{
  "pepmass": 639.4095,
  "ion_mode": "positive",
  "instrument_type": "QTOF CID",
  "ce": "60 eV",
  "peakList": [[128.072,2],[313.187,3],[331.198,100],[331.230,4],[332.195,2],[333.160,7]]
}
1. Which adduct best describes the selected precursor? [2M+Na]+
2. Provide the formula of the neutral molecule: C17H28N2O3
3. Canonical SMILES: COCC(O)CNC(=O)NC(c1ccccc1C)C(C)(C)C
